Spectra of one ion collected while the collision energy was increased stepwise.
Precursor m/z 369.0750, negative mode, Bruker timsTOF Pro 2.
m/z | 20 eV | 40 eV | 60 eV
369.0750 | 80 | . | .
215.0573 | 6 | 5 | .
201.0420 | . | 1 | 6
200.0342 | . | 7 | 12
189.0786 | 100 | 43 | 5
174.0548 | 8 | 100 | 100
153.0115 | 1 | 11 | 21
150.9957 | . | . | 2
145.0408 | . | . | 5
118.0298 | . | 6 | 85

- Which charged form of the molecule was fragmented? [M-H]-
- Molecular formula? C18H15ClN4O3
- Proposed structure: COc1ccccc1-c1nnc(NC(=O)C2Cc3cc(Cl)ccc3O2)[nH]1
